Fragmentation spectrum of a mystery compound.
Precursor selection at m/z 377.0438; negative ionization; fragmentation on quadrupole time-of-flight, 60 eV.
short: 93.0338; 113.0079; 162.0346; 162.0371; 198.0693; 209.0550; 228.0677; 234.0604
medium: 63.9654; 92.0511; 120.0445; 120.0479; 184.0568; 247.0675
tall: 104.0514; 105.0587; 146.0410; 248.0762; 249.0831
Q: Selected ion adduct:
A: [M-H]-
Q: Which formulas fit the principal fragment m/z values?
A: 146.0410 C9H5FN-; 105.0587 C7H7N-; 92.0511 C6H6N-
Q: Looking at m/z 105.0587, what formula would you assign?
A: C7H7N-
Q: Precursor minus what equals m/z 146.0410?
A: C8H9NO3S2
Q: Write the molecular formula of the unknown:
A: C17H15FN2O3S2
Q: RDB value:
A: 11
Q: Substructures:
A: aniline nitrogen; sulfonamide; benzene ring; pyridine; aryl fluoride
Q: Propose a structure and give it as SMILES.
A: c1(F)ccc(S(=O)(=O)Nc2cccc(CS(C)=O)c2)c2cccnc12
